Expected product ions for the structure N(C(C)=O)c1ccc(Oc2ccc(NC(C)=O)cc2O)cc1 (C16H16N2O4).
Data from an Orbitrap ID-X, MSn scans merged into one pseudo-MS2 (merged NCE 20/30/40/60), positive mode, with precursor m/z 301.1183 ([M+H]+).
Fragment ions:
weak (up to 5%): m/z 77.038 [C6H5+]
medium (5 to 30%): m/z 41.039	42.034 [C2H4N+]	65.038 [C5H5+]	68.049	93.033 [C6H5O+]	94.065 [C6H8N+]	109.052 [C6H7NO+]	136.076 [C8H10NO+]	150.055 [C8H8NO2+]	166.050 [C8H8NO3+]
strong (over 30%): m/z 53.039	80.049 [C5H6N+]	96.044 [C5H6NO+]	108.044 [C6H6NO+]	110.060 [C6H8NO+]	124.039 [C6H6NO2+]	152.071 [C8H10NO2+]	301.119 [C16H17N2O4+]
